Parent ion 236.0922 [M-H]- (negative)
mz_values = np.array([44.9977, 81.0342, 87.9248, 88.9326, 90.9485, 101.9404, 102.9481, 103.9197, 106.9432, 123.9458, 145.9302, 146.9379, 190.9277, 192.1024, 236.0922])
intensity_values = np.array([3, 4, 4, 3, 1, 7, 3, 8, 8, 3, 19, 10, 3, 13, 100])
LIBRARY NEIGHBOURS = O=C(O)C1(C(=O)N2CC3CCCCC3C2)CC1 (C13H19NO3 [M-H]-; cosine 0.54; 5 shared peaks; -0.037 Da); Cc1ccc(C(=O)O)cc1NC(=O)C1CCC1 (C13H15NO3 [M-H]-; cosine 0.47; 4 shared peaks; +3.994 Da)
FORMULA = C12H15NO4
INSTRUMENT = Orbitrap ID-X
COLLISION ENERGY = NCE 20%
